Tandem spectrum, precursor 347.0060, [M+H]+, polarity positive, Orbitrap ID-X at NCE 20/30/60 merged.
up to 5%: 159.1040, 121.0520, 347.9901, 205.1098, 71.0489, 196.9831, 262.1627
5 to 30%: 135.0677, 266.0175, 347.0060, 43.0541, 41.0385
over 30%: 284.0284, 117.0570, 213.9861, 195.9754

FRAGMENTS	266.0175 C12H13BrNO+; 195.9754 C8H7BrN+; 159.1040 C11H13N+; 43.0541 C3H7+; 41.0385 C3H5+
FORMULA	C12H15BrN2O3S
GROUPS	amide, sulfonamide, benzene ring, aryl bromide
SMILES	CC(C)C(=O)N1CCc2cc(Br)c(S(N)(=O)=O)cc21
